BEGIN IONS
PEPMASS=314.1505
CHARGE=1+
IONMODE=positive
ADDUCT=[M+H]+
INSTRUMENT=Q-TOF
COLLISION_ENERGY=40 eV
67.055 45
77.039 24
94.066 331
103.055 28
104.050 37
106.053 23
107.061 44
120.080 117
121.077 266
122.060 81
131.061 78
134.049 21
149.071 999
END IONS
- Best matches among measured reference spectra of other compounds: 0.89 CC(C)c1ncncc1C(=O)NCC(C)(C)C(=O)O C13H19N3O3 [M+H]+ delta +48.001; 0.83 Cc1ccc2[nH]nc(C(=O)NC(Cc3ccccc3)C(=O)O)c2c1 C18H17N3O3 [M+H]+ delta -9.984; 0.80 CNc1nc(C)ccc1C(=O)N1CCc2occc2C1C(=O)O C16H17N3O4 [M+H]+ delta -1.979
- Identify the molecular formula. C17H19N3O3
- Peak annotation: 149.071 C8H9N2O+, 131.061 C8H7N2+, 121.077 C7H9N2+, 120.080 C8H10N+, 107.061 C6H7N2+, 104.050 C7H6N+
- Deduced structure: CC(C)c1ncncc1C(=O)NC(Cc1ccccc1)C(=O)O
